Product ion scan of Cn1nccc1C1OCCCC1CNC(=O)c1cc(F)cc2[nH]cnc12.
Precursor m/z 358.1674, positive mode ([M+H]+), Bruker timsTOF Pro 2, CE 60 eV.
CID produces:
167.119 / 9
163.031 / 100 (C8H4FN2O+)
135.036 / 52 (C7H4FN2+)
133.076 / 5 (C8H9N2+)
122.084 / 6
121.076 / 7 (C7H9N2+)
119.061 / 2
108.025 / 9
107.061 / 2
106.065 / 4 (C7H8N+)
95.061 / 10 (C5H7N2+)
94.065 / 5 (C6H8N+)
CCS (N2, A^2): 183.5
